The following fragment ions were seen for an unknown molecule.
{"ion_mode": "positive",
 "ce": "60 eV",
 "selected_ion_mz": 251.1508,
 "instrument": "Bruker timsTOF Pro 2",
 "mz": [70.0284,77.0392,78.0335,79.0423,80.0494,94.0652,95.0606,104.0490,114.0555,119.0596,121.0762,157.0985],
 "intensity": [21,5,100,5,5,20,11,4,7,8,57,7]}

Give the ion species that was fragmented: [M+H]+
Identify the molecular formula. C12H18N4O2
Propose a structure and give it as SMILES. O=C(NCCNc1ccccn1)N1CCOCC1
